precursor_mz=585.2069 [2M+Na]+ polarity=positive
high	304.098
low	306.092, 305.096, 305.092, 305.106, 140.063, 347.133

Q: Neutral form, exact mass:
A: 281.1086
Q: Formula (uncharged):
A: C14H19NO3S
Q: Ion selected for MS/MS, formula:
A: C28H38N2NaO6S2+
Q: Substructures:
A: ester; amide; methoxy; thiophene
Q: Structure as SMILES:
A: COC(=O)C1(NC(=O)c2sccc2C)CCCCC1
Q: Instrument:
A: Bruker timsTOF Pro 2
Q: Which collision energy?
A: 60 eV
Q: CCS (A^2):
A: 237.9
